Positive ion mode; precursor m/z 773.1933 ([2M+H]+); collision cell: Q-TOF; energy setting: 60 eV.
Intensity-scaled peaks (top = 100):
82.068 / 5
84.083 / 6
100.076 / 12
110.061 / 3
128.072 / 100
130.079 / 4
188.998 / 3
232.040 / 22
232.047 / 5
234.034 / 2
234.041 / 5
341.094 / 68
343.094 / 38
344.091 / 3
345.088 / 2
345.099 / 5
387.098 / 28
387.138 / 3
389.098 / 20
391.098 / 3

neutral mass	386.0912
formula	C16H20Cl2N4O3
smiles	O=C(O)C1CCCN1CC(=O)N1CCN(c2ncc(Cl)cc2Cl)CC1
